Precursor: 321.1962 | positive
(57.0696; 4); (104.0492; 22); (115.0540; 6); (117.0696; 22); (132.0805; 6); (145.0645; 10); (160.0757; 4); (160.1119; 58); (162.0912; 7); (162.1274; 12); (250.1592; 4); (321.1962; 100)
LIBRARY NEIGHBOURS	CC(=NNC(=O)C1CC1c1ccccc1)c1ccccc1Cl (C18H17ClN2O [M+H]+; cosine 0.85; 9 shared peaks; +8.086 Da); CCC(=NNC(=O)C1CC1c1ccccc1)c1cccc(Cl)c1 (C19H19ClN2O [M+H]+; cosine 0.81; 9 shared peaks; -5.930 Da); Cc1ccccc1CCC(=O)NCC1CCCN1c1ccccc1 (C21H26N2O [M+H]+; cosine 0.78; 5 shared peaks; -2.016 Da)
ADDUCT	[M+H]+
NEUTRAL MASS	320.1889
CANDIDATE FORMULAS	C21H24N2O (+0.2 ppm), C13H25F5N2O (+0.7 ppm), C8H23F3N8O2 (-2.1 ppm), C13H28N4O3S (+2.2 ppm), C18H25FN2O2 (-3.4 ppm); 9 CHNOPSFCl formulas within 5 ppm
FORMULA	C21H24N2O
PRECURSOR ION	C21H25N2O+
RDBE	11
SMILES	CC(C)CC(=NNC(=O)C1CC1c1ccccc1)c1ccccc1
INSTRUMENT	Orbitrap ID-X
COLLISION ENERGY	20% (normalized)
